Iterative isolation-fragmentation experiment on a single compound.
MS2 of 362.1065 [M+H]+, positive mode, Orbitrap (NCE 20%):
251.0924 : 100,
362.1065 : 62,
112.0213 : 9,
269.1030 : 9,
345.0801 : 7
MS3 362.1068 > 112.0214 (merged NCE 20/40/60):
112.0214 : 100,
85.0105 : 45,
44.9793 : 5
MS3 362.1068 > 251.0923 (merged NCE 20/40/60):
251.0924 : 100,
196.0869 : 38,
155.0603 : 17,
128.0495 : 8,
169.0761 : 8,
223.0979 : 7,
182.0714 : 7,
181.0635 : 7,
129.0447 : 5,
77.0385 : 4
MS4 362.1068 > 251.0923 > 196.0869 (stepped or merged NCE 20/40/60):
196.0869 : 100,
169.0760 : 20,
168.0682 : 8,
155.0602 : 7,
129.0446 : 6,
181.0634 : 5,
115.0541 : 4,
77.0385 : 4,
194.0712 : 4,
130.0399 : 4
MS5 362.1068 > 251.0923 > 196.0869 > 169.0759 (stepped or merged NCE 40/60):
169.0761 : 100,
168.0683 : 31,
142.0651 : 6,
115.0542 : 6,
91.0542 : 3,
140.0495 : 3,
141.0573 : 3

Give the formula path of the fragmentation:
C19H16N5OS+ -(C14H10N4O)-> C5H6NS+
C19H16N5OS+ -(C5H5NS)-> C14H11N4O+ -(C2HNO)-> C12H10N3+ -(CHN)-> C11H9N2+
Formula: C19H15N5OS
Smiles: Cc1nn(-c2ccccc2)c2nc3c(cc12)C(=O)NC(c1cccs1)N3
